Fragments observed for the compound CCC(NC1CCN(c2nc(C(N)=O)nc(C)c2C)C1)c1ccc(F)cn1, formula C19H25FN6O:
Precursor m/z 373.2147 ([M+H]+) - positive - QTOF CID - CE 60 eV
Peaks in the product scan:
m/z 83.029, intensità 10
m/z 93.045, intensità 12
m/z 105.045, intensità 13
m/z 106.052, intensità 8
m/z 106.065, intensità 8 [C7H8N+]
m/z 109.077, intensità 11 [C6H9N2+]
m/z 110.040, intensità 100 [C6H5FN+]
m/z 121.076, intensità 11 [C7H9N2+]
m/z 122.072, intensità 10 [C6H8N3+]
m/z 133.077, intensità 9
m/z 134.072, intensità 20
m/z 136.087, intensità 13 [C7H10N3+]
m/z 138.072, intensità 79 [C8H9FN+]
m/z 146.072, intensità 19 [C8H8N3+]
m/z 147.092, intensità 9 [C9H11N2+]
m/z 157.076, intensità 12 [C10H9N2+]
m/z 162.090, intensità 8
m/z 163.098, intensità 87 [C8H11N4+]
m/z 174.103, intensità 19
m/z 191.129, intensità 12 [C10H15N4+]
CCS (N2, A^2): 187.5
